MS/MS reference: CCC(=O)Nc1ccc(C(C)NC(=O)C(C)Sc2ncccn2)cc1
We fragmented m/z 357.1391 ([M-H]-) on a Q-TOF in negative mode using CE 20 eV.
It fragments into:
94.042   166
95.025   50
174.092   1000
182.039   772
357.139   300
Collision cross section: 181.3
